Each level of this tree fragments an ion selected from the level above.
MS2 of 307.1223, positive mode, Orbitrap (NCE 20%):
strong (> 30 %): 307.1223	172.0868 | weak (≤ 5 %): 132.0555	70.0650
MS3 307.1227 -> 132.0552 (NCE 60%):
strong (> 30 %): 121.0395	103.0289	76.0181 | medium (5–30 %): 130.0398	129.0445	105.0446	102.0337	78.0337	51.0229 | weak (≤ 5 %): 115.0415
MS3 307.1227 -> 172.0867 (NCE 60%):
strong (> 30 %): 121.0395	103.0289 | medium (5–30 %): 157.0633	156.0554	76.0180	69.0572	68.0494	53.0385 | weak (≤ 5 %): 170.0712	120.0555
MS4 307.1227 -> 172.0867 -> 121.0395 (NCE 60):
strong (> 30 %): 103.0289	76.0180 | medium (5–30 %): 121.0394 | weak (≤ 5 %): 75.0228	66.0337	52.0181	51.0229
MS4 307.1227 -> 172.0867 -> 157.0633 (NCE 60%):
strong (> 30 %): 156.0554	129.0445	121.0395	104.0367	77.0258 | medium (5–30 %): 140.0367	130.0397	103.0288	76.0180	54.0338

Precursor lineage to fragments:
C14H19N4O2S+ -(C7H13NO2S)-> C7H6N3+
C14H19N4O2S+ -(C4H9NO2S)-> C10H10N3+ -(CH3)-> C9H7N3+
adduct	[M+H]+
formula	C14H18N4O2S
smiles	CN(C1CCN(c2ccc(C#N)cn2)C1)S(=O)(=O)C1CC1
name	N-[1-(5-cyanopyridin-2-yl)pyrrolidin-3-yl]-N-methylcyclopropanesulfonamide
